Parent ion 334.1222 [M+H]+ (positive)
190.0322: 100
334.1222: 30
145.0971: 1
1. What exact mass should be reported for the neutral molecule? 333.1147
2. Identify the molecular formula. C16H19N3O3S
3. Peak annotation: 190.0322 C10H8NOS+
4. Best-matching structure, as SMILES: NC(=O)C1(O)CCN(C(=O)CCc2nc3ccccc3s2)CC1
5. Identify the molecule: 1-[3-(1,3-benzothiazol-2-yl)propanoyl]-4-hydroxypiperidine-4-carboxamide
6. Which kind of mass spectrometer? Orbitrap ID-X
7. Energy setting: NCE 15
